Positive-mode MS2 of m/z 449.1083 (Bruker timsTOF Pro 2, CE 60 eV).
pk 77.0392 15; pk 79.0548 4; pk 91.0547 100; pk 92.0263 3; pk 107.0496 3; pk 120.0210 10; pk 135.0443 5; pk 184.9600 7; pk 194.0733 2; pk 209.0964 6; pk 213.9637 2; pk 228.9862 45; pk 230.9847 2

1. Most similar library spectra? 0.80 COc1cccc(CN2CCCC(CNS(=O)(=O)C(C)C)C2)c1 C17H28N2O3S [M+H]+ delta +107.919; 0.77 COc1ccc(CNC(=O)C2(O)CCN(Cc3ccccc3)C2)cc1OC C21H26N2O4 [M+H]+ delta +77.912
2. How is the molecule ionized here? [M+H]+
3. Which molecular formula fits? C21H25BrN2O4
4. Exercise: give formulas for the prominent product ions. 228.9862 C9H10BrO2+, 91.0547 C7H7+, 77.0392 C6H5+
5. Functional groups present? amide, alcohol, methoxy, tertiary amine, benzene ring, pyrrolidine, aryl bromide
6. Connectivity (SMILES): COc1cc(CNC(=O)C2(O)CCN(Cc3ccccc3)C2)cc(Br)c1OC
